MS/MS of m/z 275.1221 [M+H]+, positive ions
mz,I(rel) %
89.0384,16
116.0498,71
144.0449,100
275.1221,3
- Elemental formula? C15H18N2OS
- Major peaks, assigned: 144.0449 C9H6NO+; 116.0498 C8H6N+
- Output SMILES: CC1(C)CN(C(=O)c2cccc3[nH]ccc23)CCS1
- Instrument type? Bruker timsTOF Pro 2
- Which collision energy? 20/40/60 eV combined
- Collision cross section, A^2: 161.0
